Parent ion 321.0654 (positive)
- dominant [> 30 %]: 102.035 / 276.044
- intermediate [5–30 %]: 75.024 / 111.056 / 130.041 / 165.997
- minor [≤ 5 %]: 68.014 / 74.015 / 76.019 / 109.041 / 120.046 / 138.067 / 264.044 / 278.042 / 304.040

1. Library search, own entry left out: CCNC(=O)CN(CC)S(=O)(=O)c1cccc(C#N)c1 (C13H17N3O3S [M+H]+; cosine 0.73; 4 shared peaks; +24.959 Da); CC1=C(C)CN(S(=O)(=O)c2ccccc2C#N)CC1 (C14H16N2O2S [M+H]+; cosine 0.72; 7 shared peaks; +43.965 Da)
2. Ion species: [M+H]+
3. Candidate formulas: C12H20Cl2F2OS (+0.4 ppm), C13H12N4O4S (+0.6 ppm), C10H16ClF3N2O2S (+2.5 ppm), C8H19Cl2N4O3P (+2.9 ppm), C18H9FN2O3 (-5.0 ppm); 84 CHNOPSFCl formulas within 10 ppm
4. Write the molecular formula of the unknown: C13H12N4O4S
5. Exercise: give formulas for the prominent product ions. 276.044 C12H10N3O3S+, 165.997 C7H4NO2S+, 138.067 C6H8N3O+, 111.056 C5H7N2O+, 102.035 C7H4N+, 75.024 C6H3+
6. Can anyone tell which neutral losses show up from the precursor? CH3NO (formamide (or NH3 + CO)) to 276.044
7. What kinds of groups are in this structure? amide; nitrile; sulfonamide; benzene ring
8. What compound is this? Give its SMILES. Cc1cc(N(CC(N)=O)S(=O)(=O)c2cccc(C#N)c2)no1
9. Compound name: 2-[N-(5-methyl-1,2-oxazol-3-yl)-3-cyanobenzenesulfonamido]acetamide
10. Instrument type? Bruker timsTOF Pro 2
11. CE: stepped 20/40/60 eV
12. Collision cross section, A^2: 168.7
